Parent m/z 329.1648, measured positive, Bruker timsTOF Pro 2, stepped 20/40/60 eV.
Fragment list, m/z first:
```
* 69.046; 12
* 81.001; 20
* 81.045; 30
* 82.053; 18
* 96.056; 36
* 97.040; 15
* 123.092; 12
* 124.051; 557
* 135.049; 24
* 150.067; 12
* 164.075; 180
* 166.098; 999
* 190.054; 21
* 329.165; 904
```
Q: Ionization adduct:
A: [M+H]+
Q: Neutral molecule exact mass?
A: 328.1569
Q: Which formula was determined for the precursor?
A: C14H25N4O3S+
Q: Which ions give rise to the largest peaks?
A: 166.098 C8H12N3O+; 164.075 C6H14NO2S+; 124.051 C5H6N3O+; 96.056 C4H6N3+; 81.045 C4H5N2+
Q: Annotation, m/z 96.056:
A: C4H6N3+
Q: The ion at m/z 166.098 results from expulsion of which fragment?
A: C6H13NO2S
Q: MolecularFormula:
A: C14H24N4O3S
Q: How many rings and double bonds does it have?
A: 5
Q: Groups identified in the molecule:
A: sulfone; urea; pyrazole
Q: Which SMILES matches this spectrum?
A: CC(C)c1nn(C)cc1NC(=O)N1CCS(=O)(=O)CC(C)C1
